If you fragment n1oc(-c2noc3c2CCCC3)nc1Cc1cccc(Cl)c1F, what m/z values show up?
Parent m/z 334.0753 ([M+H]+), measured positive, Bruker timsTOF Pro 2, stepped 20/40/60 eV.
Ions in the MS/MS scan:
+ [<5%]: 108.0370 [C7H5F+] 116.9906 148.0439 [C8H5FN2+] 299.1075 [C16H14FN3O2+]. ++ [5-30%]: 334.0755 [C16H14ClFN3O2+] 150.0559 176.0389 107.0300 [C7H4F+] 211.0075 [C9H5ClFN2O+]. +++ [>30%]: 143.0065 [C7H5ClF+].
Collision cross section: 175.3
